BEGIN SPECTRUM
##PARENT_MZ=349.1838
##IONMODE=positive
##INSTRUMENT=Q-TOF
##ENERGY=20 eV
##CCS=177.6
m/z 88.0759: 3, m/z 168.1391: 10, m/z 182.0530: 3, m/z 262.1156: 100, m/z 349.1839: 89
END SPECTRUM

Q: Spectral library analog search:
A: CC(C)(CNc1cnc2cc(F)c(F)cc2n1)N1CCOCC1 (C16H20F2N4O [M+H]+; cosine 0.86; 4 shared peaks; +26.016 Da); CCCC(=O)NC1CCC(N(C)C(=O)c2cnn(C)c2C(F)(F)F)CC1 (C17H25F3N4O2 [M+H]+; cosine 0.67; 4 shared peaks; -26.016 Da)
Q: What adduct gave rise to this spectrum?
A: [M+H]+
Q: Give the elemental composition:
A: C18H22F2N4O
Q: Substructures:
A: tertiary amine, benzene ring, morpholine, pyrimidine, aryl fluoride
Q: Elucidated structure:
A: Fc1cc2ncnc(NCC3(N4CCOCC4)CCCC3)c2cc1F
